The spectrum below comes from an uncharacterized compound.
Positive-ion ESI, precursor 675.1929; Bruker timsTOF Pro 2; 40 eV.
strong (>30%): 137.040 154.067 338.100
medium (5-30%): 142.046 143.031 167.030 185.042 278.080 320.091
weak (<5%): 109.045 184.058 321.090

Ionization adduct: [2M+H]+
Identify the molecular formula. C17H14F3NO3
Enter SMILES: Cc1c(F)cccc1C(=O)NC(CC(=O)O)c1ccc(F)cc1F
